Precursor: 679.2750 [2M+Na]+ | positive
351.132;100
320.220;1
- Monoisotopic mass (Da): 328.1423
- Write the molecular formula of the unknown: C18H20N2O4
- Instrument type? Bruker timsTOF Pro 2
- CE: 20 eV
- CCS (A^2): 261.1
